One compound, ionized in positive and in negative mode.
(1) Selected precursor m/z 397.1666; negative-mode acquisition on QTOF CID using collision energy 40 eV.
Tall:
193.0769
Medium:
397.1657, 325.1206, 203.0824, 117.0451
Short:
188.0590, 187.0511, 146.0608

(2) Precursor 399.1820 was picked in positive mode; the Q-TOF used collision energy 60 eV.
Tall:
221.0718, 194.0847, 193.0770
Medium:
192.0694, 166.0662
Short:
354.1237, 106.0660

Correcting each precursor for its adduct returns 398.1739 from 397.1666 as [M-H]-; 398.1747 from 399.1820 as [M+H]+.
Question: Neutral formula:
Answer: C24H22N4O2
Question: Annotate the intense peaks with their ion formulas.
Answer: from the [M+H]+ precursor, 221.0718 C14H9N2O+; 194.0847 C13H10N2+; 193.0770 C13H9N2+; 192.0694 C13H8N2+; 166.0662 C12H8N+
Question: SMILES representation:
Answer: CN(C)C(=O)Cc1ccc(NC(=O)c2ccc(-n3cnc4ccccc43)cc2)cc1
